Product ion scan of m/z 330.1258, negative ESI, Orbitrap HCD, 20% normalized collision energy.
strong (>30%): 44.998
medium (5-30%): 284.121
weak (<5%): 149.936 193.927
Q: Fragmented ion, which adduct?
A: [M+HCOO]-
Q: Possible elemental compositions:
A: C16H16FN3O (-0.5 ppm), C8H18ClF2N7 (-1.5 ppm), C8H20FN5O3S (+1.8 ppm); 11 CHNOPSFCl formulas within 5 ppm
Q: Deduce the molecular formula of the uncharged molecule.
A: C16H16FN3O
Q: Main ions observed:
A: 284.121 C16H15FN3O-
Q: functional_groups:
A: amide, benzene ring, pyrimidine, aryl fluoride
Q: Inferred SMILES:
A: Cc1cc(CNC(=O)C2CC2c2ccc(F)cc2)ncn1
